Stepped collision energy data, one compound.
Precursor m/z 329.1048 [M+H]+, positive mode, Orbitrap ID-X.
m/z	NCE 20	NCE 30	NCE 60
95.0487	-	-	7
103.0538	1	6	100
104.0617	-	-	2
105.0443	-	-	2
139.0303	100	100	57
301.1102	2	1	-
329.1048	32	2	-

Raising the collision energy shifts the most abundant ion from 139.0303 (C8H8Cl+) to 103.0538 (C8H7+).
- Major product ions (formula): 139.0303 C8H8Cl+, 103.0538 C8H7+
- Elemental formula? C18H17ClN2O2
- Structure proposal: O=C1CC(NCCc2ccccc2Cl)C(=O)N1c1ccccc1
